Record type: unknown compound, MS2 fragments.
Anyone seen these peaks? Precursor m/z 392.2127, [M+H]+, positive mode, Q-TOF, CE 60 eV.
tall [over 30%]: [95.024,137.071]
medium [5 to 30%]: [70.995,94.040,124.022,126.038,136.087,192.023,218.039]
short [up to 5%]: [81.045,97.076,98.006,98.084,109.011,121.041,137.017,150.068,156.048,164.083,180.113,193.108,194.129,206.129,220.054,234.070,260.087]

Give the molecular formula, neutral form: C19H29N5O2S
Identify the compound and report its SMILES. COC(C)c1nc(CN2CCCN(C(=O)c3ccn(C(C)C)n3)CC2)cs1
Name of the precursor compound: 1-{[2-(1-methoxyethyl)-1,3-thiazol-4-yl]methyl}-4-[1-(propan-2-yl)-1H-pyrazole-3-carbonyl]-1,4-diazepane
